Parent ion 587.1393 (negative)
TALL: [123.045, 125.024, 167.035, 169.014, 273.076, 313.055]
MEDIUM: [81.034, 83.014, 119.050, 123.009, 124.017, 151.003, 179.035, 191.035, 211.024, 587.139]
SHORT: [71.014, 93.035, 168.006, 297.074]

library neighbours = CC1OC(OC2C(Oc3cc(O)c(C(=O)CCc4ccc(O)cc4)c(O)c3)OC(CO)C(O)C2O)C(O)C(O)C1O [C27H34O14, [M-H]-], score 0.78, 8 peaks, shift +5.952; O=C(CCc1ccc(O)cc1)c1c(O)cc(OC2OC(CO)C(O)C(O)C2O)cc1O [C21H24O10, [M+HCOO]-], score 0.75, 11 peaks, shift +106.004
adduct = [M-H]-
candidate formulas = C25H31ClF6N2OS2 (-0.8 ppm), C21H37Cl2F3N2O5S2 (-1.2 ppm), C28H28O14 (-2.3 ppm), C22H32ClF2N2O10P (+2.5 ppm); 439 CHNOPSFCl formulas within 5 ppm
formula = C28H28O14
class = Flavonoids / Flavonoid glycosides
smiles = C(=O)(OCC1OC(Oc2cc(O)c(C(=O)CCc3ccc(O)cc3)c(O)c2)C(O)C(O)C1O)c1cc(O)c(O)c(O)c1
instrument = Orbitrap ID-X
collision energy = stepped or merged NCE 20/45/60
